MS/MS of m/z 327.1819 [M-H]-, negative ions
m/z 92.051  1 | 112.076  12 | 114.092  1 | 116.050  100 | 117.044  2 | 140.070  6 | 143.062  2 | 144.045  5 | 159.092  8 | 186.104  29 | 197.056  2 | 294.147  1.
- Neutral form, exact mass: 328.1899
- Molecular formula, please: C18H24N4O2
- Molecular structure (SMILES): CC(NC(=O)NC1CCCCC1O)c1ccccc1-n1cccn1
- Instrument: Bruker timsTOF Pro 2
- Collision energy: 40 eV
- CCS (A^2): 183.9
